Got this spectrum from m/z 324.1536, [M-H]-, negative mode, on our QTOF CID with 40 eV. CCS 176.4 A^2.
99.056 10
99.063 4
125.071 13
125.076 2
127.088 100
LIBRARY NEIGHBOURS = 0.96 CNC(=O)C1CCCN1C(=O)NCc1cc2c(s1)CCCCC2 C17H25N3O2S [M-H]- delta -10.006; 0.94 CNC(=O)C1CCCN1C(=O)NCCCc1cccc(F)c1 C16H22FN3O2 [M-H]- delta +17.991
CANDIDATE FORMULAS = C16H21F2N3O2 (+2.1 ppm), C21H24ClN (+3.5 ppm), C13H28ClN3O2S (+5.5 ppm), C18H28ClNS (-6.8 ppm), C11H24FN5O3S (+7.7 ppm); 29 CHNOPSFCl formulas within 10 ppm
FORMULA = C16H21F2N3O2
FRAGMENTS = 127.088 C6H11N2O-, 125.071 C6H9N2O-, 99.056 C4H7N2O-
SMILES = CNC(=O)C1CCCN1C(=O)NCC(C)c1ccc(F)c(F)c1
